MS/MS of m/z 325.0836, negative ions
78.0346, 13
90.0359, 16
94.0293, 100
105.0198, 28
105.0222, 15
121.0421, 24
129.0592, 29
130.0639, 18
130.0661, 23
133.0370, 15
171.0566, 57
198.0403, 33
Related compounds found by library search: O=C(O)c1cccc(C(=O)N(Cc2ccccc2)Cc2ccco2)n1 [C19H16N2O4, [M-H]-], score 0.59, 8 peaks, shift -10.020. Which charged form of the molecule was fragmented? [M-H]-. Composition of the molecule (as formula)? C17H14N2O5. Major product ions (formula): 171.0566 C10H7N2O-; 130.0661 C9H8N-; 129.0592 C9H7N-; 121.0421 C6H5N2O-; 94.0293 C5H4NO-. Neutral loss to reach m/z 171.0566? C7H6O4. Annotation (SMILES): O=C(O)c1cccc(C(=O)N(Cc2ccco2)Cc2ccco2)n1. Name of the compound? 6-{bis[(furan-2-yl)methyl]carbamoyl}pyridine-2-carboxylic acid. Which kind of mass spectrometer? Bruker timsTOF Pro 2. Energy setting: 60 eV. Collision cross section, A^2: 178.3.
